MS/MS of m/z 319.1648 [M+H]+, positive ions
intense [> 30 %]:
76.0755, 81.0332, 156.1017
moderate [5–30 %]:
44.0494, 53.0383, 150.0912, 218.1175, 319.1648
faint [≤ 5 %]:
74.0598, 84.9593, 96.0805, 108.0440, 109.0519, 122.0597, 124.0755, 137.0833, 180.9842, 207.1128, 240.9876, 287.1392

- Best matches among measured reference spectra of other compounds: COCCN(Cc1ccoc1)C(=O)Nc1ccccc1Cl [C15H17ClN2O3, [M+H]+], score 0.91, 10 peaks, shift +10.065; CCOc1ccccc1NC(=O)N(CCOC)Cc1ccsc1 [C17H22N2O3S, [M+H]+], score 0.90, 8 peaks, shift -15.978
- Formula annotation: C17H22N2O4
- Which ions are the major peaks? 156.1017 C8H14NO2+; 81.0332 C5H5O+; 76.0755 C3H10NO+; 53.0383 C4H5+; 44.0494 C2H6N+
- Which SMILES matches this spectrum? CCOc1ccc(NC(=O)N(CCOC)Cc2ccoc2)cc1
- Instrument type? Orbitrap ID-X
- Collision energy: merged NCE 15/20/60
